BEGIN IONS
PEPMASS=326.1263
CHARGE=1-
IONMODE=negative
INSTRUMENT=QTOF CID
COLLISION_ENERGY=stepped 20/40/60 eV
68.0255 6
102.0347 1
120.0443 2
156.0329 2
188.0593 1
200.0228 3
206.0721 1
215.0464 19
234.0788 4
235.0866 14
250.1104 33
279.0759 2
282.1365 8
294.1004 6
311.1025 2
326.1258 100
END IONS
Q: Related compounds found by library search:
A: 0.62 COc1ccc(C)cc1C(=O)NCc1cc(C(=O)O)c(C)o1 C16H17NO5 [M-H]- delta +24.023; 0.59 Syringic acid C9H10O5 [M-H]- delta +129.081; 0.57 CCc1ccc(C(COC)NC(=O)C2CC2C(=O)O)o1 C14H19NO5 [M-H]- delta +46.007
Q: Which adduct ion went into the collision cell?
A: [M-H]-
Q: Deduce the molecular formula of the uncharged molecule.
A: C16H17N5O3
Q: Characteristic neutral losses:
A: CH4O (methanol) to 294.1004; CO2 (carbon dioxide) to 282.1365
Q: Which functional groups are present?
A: ester, amide, methoxy, benzene ring, indole
Q: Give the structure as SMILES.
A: COC(=O)c1c(NC(=O)C(C)n2cncn2)c2ccccc2n1C
